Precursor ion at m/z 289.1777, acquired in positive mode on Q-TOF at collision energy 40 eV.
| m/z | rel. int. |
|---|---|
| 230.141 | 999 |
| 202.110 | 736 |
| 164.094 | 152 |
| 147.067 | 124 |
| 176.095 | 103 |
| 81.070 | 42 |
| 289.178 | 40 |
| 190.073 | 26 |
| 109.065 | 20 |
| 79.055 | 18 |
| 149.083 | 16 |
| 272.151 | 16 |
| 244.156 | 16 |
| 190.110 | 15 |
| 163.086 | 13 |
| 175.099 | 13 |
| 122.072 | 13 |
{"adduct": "[M+H]+", "formula": "C14H20N6O", "smiles": "Cc1nc(N2CCCCC2CC(N)=O)c2cnn(C)c2n1"}
